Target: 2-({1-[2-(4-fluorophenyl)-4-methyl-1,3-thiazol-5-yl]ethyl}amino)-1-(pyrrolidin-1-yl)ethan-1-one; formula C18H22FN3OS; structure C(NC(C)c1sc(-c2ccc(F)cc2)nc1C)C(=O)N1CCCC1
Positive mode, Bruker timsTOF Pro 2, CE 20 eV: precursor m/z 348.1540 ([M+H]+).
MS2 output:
high [over 30%] | 220.060
mid [5 to 30%] | 155.119 194.044 222.060
low [up to 5%] | 129.103
CCS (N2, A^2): 264.4
